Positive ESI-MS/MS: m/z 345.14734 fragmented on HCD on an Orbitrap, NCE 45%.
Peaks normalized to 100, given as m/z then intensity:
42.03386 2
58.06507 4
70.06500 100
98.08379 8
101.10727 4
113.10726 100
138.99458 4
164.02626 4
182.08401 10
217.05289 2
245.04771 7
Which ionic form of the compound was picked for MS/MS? [M+H]+. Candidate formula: C18H21ClN4O. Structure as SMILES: c1ccc(Cl)c(-c2cc(CC(C#N)CN3CCN(C)CC3)no2)c1.
